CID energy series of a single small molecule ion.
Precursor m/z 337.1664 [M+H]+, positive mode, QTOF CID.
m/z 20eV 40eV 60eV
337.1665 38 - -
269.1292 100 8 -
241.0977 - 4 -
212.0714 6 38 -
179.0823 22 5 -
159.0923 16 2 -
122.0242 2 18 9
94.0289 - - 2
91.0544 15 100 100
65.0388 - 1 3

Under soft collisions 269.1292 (C16H17N2O2+) leads; under hard collisions 91.0544 (C7H7+) leads.
Q: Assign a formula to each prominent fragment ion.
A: 269.1292 C16H17N2O2+; 212.0714 C13H10NO2+; 179.0823 C9H11N2O2+; 122.0242 C6H4NO2+; 91.0544 C7H7+
Q: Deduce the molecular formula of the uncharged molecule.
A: C19H20N4O2
Q: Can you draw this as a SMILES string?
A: C(Oc1ccc(C(=O)NCCCn2ccnc2)cn1)c1ccccc1
